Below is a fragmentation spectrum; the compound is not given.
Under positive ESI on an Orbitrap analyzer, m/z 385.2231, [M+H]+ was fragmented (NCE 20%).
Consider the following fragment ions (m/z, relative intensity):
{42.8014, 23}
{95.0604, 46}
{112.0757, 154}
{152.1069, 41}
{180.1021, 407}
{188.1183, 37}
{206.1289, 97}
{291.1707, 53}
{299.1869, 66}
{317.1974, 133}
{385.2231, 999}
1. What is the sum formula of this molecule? C21H28N4O3
2. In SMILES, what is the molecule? O=C(Nc1ccccn1)C1CCN(C(=O)C2CCN(C(=O)C3CC3)CC2)CC1
